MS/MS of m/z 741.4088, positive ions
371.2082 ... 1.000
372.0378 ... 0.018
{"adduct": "[2M+H]+", "neutral_mass": "370.2005", "formula": "C20H26N4O3", "fragments": "371.2082 C20H27N4O3+", "instrument": "Bruker timsTOF Pro 2", "collision_energy": "40 eV", "ccs": "266.3"}
